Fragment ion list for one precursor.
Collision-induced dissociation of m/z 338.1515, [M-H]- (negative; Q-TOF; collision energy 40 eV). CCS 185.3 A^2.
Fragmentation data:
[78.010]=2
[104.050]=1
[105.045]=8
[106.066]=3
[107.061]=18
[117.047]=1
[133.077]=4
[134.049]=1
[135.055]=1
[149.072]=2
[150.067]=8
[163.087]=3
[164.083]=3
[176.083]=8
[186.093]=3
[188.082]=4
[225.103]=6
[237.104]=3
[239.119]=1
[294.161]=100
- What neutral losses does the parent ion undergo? CO2 (carbon dioxide) to 294.161
- Determine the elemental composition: C19H21N3O3
- Name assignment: 2-(1-{1H,4H,5H,6H-cyclopenta[c]pyrazole-3-carbonyl}piperidin-4-yl)benzoic acid
- 2D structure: c12c(C(=O)N3CCC(c4ccccc4C(=O)O)CC3)n[nH]c1CCC2
